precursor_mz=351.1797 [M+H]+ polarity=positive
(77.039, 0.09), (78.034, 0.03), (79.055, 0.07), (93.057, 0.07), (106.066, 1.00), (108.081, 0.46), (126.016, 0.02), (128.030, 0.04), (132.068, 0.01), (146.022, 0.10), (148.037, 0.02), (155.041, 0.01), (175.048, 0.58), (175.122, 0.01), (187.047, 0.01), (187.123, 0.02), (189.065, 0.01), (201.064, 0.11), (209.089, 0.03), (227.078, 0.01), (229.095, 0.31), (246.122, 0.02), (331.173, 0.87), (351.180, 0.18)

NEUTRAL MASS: 350.1718
CANDIDATE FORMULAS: C18H21F3N4 (+1.7 ppm), C16H18N10 (+2.4 ppm), C10H25F3N6O2S (+3.6 ppm), C14H28Cl2N6 (-8.1 ppm), C18H26F4S (+9.4 ppm); 47 CHNOPSFCl formulas within 10 ppm
FORMULA: C18H21F3N4
FRAGMENTS: 331.173 C18H21F2N4+, 175.048 C7H6F3N2+, 106.066 C7H8N+
NEUTRAL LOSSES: FH (hydrogen fluoride) to 331.173
SMILES: Cc1ncccc1CNC1CCN(c2ccc(C(F)(F)F)cn2)CC1
INSTRUMENT: Bruker timsTOF Pro 2
COLLISION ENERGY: 20/40/60 eV combined
CCS: 177.7
